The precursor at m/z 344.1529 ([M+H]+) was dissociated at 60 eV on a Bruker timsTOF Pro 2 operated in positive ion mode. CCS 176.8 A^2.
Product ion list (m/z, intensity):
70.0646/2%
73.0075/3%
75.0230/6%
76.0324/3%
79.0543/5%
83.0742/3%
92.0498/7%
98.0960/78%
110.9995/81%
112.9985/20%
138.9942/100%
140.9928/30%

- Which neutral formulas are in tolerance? C19H22ClN3O (+1.4 ppm), C12H16F3N9 (-7.1 ppm), C15H26N3O2PS (-7.9 ppm), C16H26ClN3OS (-8.4 ppm); 49 CHNOPSFCl formulas within 10 ppm
- Elemental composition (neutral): C19H22ClN3O
- Give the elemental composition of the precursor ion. C19H23ClN3O+
- Substructure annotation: amide; secondary amine; benzene ring; pyridine; aryl chloride
- Annotation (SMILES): O=C(c1ccccc1Cl)N(Cc1ccccn1)C1CCCNCC1
